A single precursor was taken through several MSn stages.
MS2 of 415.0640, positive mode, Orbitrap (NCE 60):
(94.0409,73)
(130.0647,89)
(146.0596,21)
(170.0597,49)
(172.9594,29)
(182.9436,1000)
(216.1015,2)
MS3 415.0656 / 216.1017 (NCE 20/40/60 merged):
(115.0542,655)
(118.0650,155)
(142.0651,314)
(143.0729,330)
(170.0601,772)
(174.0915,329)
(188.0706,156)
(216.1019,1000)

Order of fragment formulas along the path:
C20H20BrN2O3+, minus C7H6BrNO gives C13H14NO2+
{"adduct": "[M+H]+", "formula": "C20H19BrN2O3", "smiles": "CCOC(=O)C(Cc1c[nH]c2ccccc12)NC(=O)c1ccccc1Br"}
